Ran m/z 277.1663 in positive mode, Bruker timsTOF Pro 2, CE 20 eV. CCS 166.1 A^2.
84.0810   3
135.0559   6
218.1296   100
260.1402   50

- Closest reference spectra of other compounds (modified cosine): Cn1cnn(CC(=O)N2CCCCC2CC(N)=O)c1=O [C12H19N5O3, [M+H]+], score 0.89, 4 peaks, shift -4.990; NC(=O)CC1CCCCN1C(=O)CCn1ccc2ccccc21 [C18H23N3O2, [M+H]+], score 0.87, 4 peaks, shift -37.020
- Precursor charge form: [M+H]+
- Determine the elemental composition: C14H20N4O2
- Substructures: amide; piperidine; pyrazole
- Connectivity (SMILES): NC(=O)CC1CCCCN1C(=O)c1cc(C2CC2)[nH]n1
